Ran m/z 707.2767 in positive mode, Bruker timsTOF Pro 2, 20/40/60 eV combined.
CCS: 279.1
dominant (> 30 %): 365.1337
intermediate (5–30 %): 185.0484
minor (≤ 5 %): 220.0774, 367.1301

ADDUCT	[2M+Na]+
NEUTRAL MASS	342.1436
FORMULA	C16H26N2O2S2
PRECURSOR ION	C32H52N4NaO4S4+
SMILES	CC(C)CNC(=O)CS(=O)Cc1csc(C2CCCCC2)n1
